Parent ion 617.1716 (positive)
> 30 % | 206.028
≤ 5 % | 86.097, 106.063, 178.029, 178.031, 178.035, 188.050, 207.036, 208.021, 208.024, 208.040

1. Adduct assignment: [2M+H]+
2. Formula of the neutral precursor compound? C14H16N2O4S
3. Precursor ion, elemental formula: C28H33N4O8S2+
4. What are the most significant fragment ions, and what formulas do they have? 206.028 C10H8NO2S+
5. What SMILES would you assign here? CC(C(=O)O)N(C)C(=O)c1ccc2c(c1)NC(=O)CCS2
6. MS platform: Bruker timsTOF Pro 2
7. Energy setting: 60 eV
8. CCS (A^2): 234.9
